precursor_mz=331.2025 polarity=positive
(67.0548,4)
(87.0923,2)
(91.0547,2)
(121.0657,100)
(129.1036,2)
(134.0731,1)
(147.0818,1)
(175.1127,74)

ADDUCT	[M+H]+
FORMULA	C19H26N2O3
PRECURSOR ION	C19H27N2O3+
SMILES	C1CN(C(=O)C2(c3ccc(OC)cc3)CCCC2)CCN1C(C)=O
INSTRUMENT	Bruker timsTOF Pro 2
COLLISION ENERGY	40 eV
CCS	180.1
